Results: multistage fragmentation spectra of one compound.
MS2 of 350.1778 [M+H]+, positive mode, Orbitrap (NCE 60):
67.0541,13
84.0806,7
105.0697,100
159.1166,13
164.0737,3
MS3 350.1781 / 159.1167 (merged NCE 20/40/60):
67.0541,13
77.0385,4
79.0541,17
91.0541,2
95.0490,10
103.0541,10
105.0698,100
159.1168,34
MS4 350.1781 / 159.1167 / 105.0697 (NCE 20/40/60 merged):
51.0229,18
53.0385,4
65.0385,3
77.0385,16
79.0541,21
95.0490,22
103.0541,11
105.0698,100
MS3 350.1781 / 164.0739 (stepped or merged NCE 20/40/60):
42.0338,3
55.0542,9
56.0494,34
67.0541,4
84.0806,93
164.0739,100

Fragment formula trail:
C19H28NO3S+, minus C7H13NO3S gives C12H15+, minus C4H6 gives C8H9+
C19H28NO3S+, minus C13H14O gives C6H14NO2S+
Question: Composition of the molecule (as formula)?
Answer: C19H27NO3S
Question: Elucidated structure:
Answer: Cc1cccc(C2(C(=O)N3CCCC(S(C)(=O)=O)C3)CCCC2)c1
